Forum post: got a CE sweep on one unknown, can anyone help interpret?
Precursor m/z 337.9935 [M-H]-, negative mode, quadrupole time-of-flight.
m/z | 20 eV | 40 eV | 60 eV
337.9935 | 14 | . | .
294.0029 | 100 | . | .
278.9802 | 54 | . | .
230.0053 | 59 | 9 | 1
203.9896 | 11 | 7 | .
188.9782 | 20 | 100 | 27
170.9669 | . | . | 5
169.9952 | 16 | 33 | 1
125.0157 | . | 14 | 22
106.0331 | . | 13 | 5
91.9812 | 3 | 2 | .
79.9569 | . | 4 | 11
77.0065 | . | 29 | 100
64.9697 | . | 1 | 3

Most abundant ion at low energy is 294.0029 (C10H13ClNO3S2-); at high energy it is 77.0065 (C2H5OS-).
Question: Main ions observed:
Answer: 294.0029 C10H13ClNO3S2-, 278.9802 C9H10ClNO3S2-, 230.0053 C9H9ClNO2S-, 203.9896 C7H7ClNO2S-, 188.9782 C7H6ClO2S-, 169.9952 C3H8NO3S2-, 125.0157 C7H6Cl-, 106.0331 C3H8NOS-
Question: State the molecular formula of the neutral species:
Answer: C11H14ClNO5S2
Question: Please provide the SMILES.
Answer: Cc1c(C(=O)O)cc(Cl)cc1S(=O)(=O)NCC[S+](C)[O-]
